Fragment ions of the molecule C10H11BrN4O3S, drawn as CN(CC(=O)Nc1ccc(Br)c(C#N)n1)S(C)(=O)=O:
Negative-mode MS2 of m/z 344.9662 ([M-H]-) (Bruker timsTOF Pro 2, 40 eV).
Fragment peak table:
78.9199   17, 148.0079   2, 148.0155   3, 195.9519   100, 266.9893   61
CCS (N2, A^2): 165.6
